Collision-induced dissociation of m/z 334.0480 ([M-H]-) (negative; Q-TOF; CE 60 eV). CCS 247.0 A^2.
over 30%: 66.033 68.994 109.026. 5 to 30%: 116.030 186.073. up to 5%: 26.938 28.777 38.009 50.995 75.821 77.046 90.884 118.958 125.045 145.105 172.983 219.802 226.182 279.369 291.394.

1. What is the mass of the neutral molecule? 335.0536
2. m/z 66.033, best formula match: C4H4N-
3. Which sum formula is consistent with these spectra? C14H13ClF3NO3
4. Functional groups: carboxylic acid; amide; benzene ring; pyrrolidine; trifluoromethyl; aryl chloride
5. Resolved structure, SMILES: Cc1ccc(C(=O)N2CCC(C(=O)O)(C(F)(F)F)C2)c(Cl)c1
